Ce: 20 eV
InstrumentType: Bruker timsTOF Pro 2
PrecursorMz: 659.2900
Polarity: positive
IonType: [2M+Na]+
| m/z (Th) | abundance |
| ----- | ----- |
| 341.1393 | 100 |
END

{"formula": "C16H19FN4O2"}
